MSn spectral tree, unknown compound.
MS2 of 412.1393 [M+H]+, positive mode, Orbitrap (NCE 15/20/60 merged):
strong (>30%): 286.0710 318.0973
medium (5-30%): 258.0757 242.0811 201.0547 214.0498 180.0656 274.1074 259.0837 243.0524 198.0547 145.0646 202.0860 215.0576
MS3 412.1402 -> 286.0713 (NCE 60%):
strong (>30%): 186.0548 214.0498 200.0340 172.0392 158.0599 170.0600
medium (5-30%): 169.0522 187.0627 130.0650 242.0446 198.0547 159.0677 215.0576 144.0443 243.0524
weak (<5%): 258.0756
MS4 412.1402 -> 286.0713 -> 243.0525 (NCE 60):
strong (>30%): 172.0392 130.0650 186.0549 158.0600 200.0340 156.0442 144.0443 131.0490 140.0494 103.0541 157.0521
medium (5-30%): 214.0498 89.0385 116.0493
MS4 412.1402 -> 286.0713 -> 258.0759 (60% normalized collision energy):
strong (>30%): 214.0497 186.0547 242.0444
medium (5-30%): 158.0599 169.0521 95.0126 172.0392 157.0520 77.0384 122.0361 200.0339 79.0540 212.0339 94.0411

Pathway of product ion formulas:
C22H22NO7+ -(C7H10O2)-> C15H12NO5+ -(C2H3O)-> C13H9NO4+
C22H22NO7+ -(C7H10O2)-> C15H12NO5+ -(CO)-> C14H12NO4+
What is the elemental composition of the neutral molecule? C22H21NO7. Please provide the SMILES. COC(=O)c1cc(OC)c(OC)cc1NC(=O)c1ccoc1COc1ccccc1.
